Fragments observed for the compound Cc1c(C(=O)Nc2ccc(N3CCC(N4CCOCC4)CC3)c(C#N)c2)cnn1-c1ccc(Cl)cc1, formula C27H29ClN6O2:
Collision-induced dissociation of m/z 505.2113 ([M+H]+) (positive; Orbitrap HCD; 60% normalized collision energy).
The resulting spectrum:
strong (>30%): 219.0322
medium (5-30%): 55.0542 152.0262 193.0528 200.1184 201.1024 226.0978 418.1431
weak (<5%): 88.0756 183.0920 184.0760 209.0712 364.0959
